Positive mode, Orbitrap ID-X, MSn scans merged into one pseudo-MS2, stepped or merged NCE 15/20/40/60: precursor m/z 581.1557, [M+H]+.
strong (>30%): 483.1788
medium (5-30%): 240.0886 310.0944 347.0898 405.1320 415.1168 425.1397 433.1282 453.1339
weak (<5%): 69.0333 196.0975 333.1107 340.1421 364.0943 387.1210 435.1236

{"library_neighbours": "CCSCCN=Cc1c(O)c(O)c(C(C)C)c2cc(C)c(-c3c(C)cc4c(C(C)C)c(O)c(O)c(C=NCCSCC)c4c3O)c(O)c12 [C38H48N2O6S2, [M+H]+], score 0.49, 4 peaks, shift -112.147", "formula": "C23H26FN6O9P", "rdbe": "14", "class": "Aniline and substituted anilines", "smiles": "COc1cc(Nc2ncc(F)c(Nc3ccc4c(n3)N(COP(=O)(O)O)C(=O)C(C)(C)O4)n2)cc(OC)c1OC", "name": "Fostamatinib"}
